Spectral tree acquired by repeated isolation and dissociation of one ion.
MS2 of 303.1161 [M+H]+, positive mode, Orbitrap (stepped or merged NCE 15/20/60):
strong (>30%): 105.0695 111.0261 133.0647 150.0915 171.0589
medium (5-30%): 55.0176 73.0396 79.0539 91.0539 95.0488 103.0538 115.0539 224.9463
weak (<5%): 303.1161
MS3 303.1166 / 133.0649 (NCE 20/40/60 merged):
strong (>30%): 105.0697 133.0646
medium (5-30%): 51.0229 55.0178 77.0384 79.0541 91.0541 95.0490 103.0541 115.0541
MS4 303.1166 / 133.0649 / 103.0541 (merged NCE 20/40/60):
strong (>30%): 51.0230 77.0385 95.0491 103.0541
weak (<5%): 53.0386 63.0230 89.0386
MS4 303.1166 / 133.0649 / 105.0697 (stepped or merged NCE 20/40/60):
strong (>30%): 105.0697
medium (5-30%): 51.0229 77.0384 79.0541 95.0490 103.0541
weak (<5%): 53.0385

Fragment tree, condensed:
C16H19N2O2S+, minus C7H10N2OS gives C9H9O+, minus CH2O gives C8H7+
C16H19N2O2S+, minus C7H10N2OS gives C9H9O+, minus CO gives C8H9+
- State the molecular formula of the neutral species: C16H18N2O2S
- Tentative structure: Cc1ccc(CNC(=O)NC2c3ccccc3CC2O)s1
- Known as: 1-[(1R,2S)-2-hydroxy-2,3-dihydro-1H-inden-1-yl]-3-[(5-methylthiophen-2-yl)methyl]urea
